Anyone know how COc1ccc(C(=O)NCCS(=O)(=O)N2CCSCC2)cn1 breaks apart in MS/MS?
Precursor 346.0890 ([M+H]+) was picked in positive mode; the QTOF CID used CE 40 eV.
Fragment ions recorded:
|mz|I|label|
|---:|---:|---:|
|136.040|100|C7H6NO2+|
|123.068|15||
|108.045|13|C6H6NO+|
|179.082|12|C9H11N2O2+|
|95.013|6||
|165.067|5|C8H9N2O2+|
|151.087|4|C8H11N2O+|
|122.061|4||
